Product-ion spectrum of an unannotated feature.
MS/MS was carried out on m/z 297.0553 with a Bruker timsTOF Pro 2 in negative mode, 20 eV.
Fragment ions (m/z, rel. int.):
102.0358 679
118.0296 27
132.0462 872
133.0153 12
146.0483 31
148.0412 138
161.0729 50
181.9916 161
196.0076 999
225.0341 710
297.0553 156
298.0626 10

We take [M-H]-, so the intact neutral weighs 297.0553 + 1.0073 = 298.0626 Da.
Elemental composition C12H14N2O5S (+0.8 ppm, RDBE 7), picked from 62 formulas within 10 ppm.
Consistent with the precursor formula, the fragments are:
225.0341 C9H9N2O3S-, loss of C3H4O2
196.0076 C8H6NO3S-, loss of C4H7NO2
181.9916 C7H4NO3S-, loss of C5H9NO2
132.0462 C8H6NO-, loss of C4H7NO4S
102.0358 C7H4N-, loss of C5H9NO5S
Fragment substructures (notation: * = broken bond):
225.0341 *N(C)S(=O)(=O)c1ccc(C#N)cc1OC
196.0076 *S(=O)(=O)c1ccc(C#N)cc1OC
181.9916 *Oc1cc(C#N)ccc1S(*)(=O)=O
132.0462 *c1ccc(C#N)cc1OC
We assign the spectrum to 2-(N-methyl-4-cyano-2-methoxybenzenesulfonamido)propanoic acid, formula C12H14N2O5S, SMILES COc1cc(C#N)ccc1S(=O)(=O)N(C)C(C)C(=O)O.
